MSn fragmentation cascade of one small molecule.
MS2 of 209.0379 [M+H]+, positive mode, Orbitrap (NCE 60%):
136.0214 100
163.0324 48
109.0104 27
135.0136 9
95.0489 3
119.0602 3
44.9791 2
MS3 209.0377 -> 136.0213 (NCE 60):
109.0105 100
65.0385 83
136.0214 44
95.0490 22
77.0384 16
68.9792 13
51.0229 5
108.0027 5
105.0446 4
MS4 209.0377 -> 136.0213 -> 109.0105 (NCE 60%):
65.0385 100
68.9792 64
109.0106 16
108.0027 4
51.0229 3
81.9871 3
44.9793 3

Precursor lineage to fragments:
C9H9N2O2S+ -(C2H3NO2)-> C7H6NS+ -(CHN)-> C6H5S+
Formula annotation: C9H8N2O2S. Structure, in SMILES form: O=C(O)CNc1nc2ccccc2s1.
